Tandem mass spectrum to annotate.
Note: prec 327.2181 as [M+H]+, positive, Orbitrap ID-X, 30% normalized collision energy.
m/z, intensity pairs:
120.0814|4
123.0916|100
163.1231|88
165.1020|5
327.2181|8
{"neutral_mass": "326.2107", "precursor_ion": "C19H27N4O+", "fragments": "165.1020 C9H13N2O+; 163.1231 C10H15N2+; 123.0916 C7H11N2+", "formula": "C19H26N4O", "rdbe": "9", "groups": "amide; aniline nitrogen; benzene ring; piperazine; pyrazole", "smiles": "Cc1n[nH]c(C)c1C(C)CC(=O)N1CCN(c2ccccc2)CC1"}
